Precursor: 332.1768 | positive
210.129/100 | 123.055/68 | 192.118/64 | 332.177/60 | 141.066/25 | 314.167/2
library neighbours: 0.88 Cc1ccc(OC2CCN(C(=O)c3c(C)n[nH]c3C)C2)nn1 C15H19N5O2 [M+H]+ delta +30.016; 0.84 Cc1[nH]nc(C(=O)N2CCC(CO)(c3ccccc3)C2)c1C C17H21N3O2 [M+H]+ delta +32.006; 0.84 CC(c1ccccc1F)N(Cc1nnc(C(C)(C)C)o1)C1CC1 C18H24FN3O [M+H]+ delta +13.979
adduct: [M+H]+
formula: C18H22FN3O2
fragments: 210.129 C12H17FNO+; 192.118 C12H15FN+; 123.055 C6H7N2O+
smiles: O=C(CCc1cnc[nH]1)N1CCC(O)(Cc2ccccc2F)CC1
instrument: Orbitrap ID-X
collision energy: NCE 20%
